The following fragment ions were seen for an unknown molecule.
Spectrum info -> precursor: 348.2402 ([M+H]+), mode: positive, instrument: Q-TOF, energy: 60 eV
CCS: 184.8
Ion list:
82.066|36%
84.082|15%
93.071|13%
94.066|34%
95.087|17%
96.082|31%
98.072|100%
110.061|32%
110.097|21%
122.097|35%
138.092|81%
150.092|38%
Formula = C18H29N5O2
Smiles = C1CC(=O)NC2(CCC2)C1NCC(=O)Nc1cc(C)nn1C(C)(C)C
